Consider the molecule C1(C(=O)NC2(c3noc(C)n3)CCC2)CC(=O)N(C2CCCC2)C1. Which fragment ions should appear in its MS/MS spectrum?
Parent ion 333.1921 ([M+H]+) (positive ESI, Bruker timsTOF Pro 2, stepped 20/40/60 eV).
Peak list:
70.066;3
84.045;12
95.061;5
98.097;55
129.066;2
137.072;25
152.071;7
152.107;2
154.098;9
181.098;9
236.103;36
249.160;7
265.130;38
333.193;100
Ion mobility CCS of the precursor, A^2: 180.6
